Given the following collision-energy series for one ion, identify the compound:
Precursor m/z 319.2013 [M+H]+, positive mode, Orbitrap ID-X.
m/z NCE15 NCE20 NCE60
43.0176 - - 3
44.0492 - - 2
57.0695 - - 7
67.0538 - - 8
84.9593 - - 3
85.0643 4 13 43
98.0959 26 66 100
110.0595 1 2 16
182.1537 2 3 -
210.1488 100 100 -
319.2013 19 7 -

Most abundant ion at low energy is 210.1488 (C12H20NO2+); at high energy it is 98.0959 (C6H12N+).
Elemental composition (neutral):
C18H26N2O3
What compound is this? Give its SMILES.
Cc1cnccc1OCC1CCN(C(=O)C2CCCCO2)CC1
Record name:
3-methyl-4-{[1-(oxane-2-carbonyl)piperidin-4-yl]methoxy}pyridine
